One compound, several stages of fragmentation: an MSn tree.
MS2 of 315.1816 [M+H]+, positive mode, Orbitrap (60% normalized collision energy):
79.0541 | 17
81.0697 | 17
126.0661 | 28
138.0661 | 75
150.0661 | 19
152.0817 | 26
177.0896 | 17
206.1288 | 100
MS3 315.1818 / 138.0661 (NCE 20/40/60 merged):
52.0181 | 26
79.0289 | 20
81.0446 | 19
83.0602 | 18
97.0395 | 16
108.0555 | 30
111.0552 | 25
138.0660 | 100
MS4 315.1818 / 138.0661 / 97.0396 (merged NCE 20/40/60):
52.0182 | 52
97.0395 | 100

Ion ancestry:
C17H23N4O2+, minus C11H15NO gives C6H8N3O+, minus C2H3N gives C4H5N2O+
{"formula": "C17H22N4O2", "smiles": "COc1nccnc1N1CCC(COc2ncccc2C)CC1"}
